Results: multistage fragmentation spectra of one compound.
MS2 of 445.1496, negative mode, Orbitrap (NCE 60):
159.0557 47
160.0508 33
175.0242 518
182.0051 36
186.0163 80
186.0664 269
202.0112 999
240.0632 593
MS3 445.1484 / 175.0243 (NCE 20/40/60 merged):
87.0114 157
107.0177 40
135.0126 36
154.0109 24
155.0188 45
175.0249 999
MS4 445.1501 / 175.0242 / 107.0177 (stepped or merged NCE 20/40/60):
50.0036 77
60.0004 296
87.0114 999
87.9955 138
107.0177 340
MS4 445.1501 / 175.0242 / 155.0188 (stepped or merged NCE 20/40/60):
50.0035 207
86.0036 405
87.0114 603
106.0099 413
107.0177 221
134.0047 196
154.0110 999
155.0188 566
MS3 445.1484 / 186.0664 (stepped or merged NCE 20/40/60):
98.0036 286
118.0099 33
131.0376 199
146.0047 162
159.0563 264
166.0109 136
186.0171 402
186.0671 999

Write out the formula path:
C22H20F3N4O3-, minus C12H12F3NO2 gives C10H8N3O-
Give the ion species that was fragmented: [M-H]-. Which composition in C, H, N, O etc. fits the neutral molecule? C22H21F3N4O3. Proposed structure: c1(N2CCCC(C(=O)Nc3cc(C(F)(F)F)ccc3OC)C2)ccc(-c2ccco2)nn1.
